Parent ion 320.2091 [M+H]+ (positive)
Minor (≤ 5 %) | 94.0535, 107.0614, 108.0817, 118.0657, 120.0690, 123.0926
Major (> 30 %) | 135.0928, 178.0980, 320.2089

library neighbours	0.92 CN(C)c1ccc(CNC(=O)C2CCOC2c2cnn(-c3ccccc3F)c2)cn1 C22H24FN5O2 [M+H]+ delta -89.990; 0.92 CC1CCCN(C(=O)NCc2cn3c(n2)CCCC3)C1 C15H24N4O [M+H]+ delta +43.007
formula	C16H25N5O2
fragments	178.0980 C9H12N3O+, 135.0928 C8H11N2+
groups	amide, urea, imidazole
smiles	CC(=O)N1CCCN(C(=O)NCc2cn3c(n2)CCCC3)CC1
instrument	Bruker timsTOF Pro 2
collision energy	stepped 20/40/60 eV
ccs	171.7
